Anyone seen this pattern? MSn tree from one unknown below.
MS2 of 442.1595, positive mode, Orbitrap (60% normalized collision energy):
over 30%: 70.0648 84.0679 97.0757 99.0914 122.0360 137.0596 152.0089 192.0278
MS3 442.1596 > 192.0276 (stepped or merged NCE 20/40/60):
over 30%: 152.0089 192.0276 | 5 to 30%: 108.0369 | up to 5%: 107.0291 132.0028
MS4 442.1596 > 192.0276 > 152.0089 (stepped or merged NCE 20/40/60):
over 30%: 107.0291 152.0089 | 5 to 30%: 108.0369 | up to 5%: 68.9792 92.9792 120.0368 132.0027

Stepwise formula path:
C23H25FN3O3S+ -(C13H18N2O3)-> C10H7FNS+ -(C2H2N)-> C8H5FS+
ADDUCT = [M+H]+
FORMULA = C23H24FN3O3S
SMILES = COc1ccccc1OCC(=O)N1CCN(Cc2nc(-c3ccc(F)cc3)cs2)CC1
